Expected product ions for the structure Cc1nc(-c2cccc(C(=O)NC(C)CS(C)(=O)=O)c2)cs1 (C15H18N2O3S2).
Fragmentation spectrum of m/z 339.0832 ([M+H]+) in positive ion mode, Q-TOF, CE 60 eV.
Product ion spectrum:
# abundant (above 30% of base peak)
89.039 [C7H5+], 133.011, 174.038 [C10H8NS+]
# less abundant (5-30%)
134.019, 147.027, 148.033, 173.030, 189.061
# low abundance (below 5%)
128.061, 130.065 [C9H8N+], 141.059, 159.013, 188.054, 202.033 [C11H8NOS+], 202.068
